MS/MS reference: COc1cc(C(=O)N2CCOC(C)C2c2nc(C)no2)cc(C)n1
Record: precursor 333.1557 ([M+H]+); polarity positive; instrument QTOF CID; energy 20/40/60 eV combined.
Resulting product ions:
91.042 (3), 108.045 (3), 122.061 (13), 123.068 (27), 149.072 (2), 150.056 (35), 191.119 (4), 193.062 (6), 221.129 (2), 249.124 (9), 333.157 (100)
